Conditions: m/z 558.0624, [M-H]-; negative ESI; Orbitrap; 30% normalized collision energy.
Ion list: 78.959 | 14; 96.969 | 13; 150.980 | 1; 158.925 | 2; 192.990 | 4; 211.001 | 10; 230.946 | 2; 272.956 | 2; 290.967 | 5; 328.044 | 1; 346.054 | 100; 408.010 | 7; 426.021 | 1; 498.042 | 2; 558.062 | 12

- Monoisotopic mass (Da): 559.0717
- Best-matching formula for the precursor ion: C15H22N5O14P2-
- Assign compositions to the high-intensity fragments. 211.001 C5H8O7P-, 192.990 C5H6O6P-, 96.969 H2O4P-, 78.959 O3P-
- Note: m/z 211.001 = C5H8O7P-
- What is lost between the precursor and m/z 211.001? C10H14N5O7P
- Marker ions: 96.969 = dihydrogen phosphate, 78.959 = metaphosphate
- Identify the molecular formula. C15H23N5O14P2
- Total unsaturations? 8
- Chemical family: Purine nucleotides / Purine ribonucleotides
- Pathway, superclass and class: Carbohydrates; Nucleosides; Purine nucleos(t)ides
- Substructures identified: aldehyde, alcohol, aniline nitrogen, phosphate, imidazole, pyrimidine
- Can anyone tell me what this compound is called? Adenosine 5'-diphosphoribose
- Write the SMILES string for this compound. O(P(=O)(O)OCC(O)C(O)C(O)C=O)P(=O)(O)OCC1OC(n2cnc3c(N)ncnc32)C(O)C1O
